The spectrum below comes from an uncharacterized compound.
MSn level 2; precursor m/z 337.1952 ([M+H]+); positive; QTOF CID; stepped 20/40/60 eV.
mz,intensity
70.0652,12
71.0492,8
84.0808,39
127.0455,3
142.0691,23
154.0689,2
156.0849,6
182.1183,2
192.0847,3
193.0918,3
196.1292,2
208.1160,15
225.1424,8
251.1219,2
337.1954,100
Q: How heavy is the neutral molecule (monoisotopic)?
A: 336.1871
Q: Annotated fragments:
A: 225.1424 C12H21N2S+, 208.1160 C12H18NS+, 142.0691 C7H12NS+, 84.0808 C5H10N+, 70.0652 C4H8N+
Q: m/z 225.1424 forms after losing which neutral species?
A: C6H8O2
Q: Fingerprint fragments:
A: 84.0808 = tetrahydropyridinium (piperidine type)
Q: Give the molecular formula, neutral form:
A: C18H28N2O2S
Q: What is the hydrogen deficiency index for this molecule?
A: 6
Q: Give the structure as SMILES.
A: CC(C)(C)c1csc(C2CCCCN2C(=O)CC2CCCO2)n1
